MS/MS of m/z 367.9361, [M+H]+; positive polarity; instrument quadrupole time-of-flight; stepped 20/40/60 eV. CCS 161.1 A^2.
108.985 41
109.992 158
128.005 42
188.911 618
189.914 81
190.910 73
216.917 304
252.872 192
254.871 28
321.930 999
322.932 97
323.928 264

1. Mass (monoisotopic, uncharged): 366.9281
2. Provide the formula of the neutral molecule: C11H11BrClNO4S
3. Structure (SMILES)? O=C(O)C1CCCN1S(=O)(=O)c1cccc(Br)c1Cl
